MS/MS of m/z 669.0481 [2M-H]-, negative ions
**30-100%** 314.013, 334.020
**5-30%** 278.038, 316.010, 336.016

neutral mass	335.0273
formula	C15H8ClF2N3O2
smiles	O=C(Nc1cc2c(=O)[nH]cnc2cc1F)c1ccc(F)c(Cl)c1
instrument	Bruker timsTOF Pro 2
collision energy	40 eV
ccs	227.0
